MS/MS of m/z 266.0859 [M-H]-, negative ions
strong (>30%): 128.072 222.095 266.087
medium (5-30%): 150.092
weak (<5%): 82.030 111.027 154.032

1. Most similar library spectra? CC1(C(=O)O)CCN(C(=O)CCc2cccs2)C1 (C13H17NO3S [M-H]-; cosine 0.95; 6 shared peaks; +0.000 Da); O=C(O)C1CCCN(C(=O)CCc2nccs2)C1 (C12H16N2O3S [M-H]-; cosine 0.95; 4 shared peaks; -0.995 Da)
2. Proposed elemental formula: C13H17NO3S
3. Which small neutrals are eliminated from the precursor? CO2 (carbon dioxide) to 222.095
4. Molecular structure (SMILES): O=C(O)C1CCCN(C(=O)CCc2cccs2)C1
5. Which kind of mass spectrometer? Bruker timsTOF Pro 2
6. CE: 20 eV
7. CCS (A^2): 164.3
